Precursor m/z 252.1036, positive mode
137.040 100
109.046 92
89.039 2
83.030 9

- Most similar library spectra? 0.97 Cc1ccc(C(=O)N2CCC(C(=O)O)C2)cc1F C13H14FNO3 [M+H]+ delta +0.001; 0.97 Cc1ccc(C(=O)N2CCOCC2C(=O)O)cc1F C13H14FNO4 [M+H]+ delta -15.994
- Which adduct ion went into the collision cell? [M+H]+
- Possible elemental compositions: C6H14FN7OS (-0.5 ppm), C13H14FNO3 (+2.2 ppm), C10H19Cl2N3 (+2.9 ppm), C8H14F5NO2 (+7.4 ppm), C11H11F2N5 (-7.7 ppm); 16 CHNOPSFCl formulas within 10 ppm
- What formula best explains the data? C13H14FNO3
- Write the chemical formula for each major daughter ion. 137.040 C8H6FO+, 109.046 C7H6F+
- What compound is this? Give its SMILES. Cc1ccc(C(=O)NC2(C(=O)O)CCC2)cc1F
- What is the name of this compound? 1-(3-fluoro-4-methylbenzamido)cyclobutane-1-carboxylic acid
- MS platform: Bruker timsTOF Pro 2
- CE: 40 eV
- Collision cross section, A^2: 154.6
